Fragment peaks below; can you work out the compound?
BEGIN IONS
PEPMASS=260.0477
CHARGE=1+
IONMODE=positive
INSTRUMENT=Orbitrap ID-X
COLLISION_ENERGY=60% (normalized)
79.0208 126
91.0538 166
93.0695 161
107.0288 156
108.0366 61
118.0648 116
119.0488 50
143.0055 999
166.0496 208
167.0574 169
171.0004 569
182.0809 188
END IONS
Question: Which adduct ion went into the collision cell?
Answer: [M+H]+
Question: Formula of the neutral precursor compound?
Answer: C11H11ClFNO3
Question: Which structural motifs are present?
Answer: carboxylic acid; amide; benzene ring; aryl fluoride; aryl chloride
Question: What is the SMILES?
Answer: Clc1cc(F)c(C)cc1C(=O)NC(C)C(=O)O
